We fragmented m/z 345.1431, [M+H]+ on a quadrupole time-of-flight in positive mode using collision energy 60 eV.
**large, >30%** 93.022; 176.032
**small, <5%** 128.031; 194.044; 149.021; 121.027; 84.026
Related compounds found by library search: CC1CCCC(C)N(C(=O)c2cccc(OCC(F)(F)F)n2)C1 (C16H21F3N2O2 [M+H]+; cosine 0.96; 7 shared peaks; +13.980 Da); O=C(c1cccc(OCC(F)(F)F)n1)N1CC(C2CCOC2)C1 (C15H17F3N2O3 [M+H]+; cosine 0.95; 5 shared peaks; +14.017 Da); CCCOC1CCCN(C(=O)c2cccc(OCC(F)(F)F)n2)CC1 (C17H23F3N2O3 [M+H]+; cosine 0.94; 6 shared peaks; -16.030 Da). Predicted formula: C16H19F3N2O3. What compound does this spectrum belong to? N-cyclopropyl-N-[(oxolan-3-yl)methyl]-6-(2,2,2-trifluoroethoxy)pyridine-2-carboxamide. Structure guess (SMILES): O=C(c1cccc(OCC(F)(F)F)n1)N(CC1CCOC1)C1CC1.
